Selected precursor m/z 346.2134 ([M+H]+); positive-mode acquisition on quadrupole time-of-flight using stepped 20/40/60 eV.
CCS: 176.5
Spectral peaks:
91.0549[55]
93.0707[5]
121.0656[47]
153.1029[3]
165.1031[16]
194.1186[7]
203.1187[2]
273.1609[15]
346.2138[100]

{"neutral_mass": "345.2052", "precursor_ion": "C19H28N3O3+", "fragments": "194.1186 C11H16NO2+; 165.1031 C9H13N2O+; 121.0656 C8H9O+; 93.0707 C7H9+; 91.0549 C7H7+", "diagnostic_ions": "91.0549 = benzyl/tropylium", "formula": "C19H27N3O3", "rdbe": "8", "groups": "alcohol, methoxy, tertiary amine, benzene ring, imidazole", "name": "2-{[(2-methoxyphenyl)methyl]({[(2R,3S)-2-(1-methyl-1H-imidazol-2-yl)oxolan-3-yl]methyl})amino}ethan-1-ol", "smiles": "c1cccc(CN(CCO)CC2CCOC2c2nccn2C)c1OC"}
